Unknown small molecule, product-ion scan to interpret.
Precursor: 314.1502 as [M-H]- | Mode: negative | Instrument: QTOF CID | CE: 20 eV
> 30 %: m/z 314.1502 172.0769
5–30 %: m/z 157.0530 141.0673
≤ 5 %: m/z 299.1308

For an [M-H]- ion, the uncharged species has mass 314.1502 + 1.0073 = 315.1575 Da.
Formula: C17H21N3O3, -2.6 ppm, RDBE 9 (one of 31 candidates at 10 ppm).
Annotated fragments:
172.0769 C11H10NO-, loss of C6H10N2O2
157.0530 C10H7NO-, loss of C7H13N2O2
141.0673 C6H9N2O2-, loss of C11H11NO
Structural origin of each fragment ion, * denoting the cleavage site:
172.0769 *c1c[nH]cc1-c1ccccc1OC
157.0530 *Oc1ccccc1-c1c[nH]cc1*
141.0673 *C(=O)NC(C)C(=O)NCC
What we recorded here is N-ethyl-2-{[4-(2-methoxyphenyl)-1H-pyrrol-3-yl]formamido}propanamide, with formula C17H21N3O3 and SMILES c1(-c2ccccc2OC)c[nH]cc1C(=O)NC(C)C(=O)NCC.
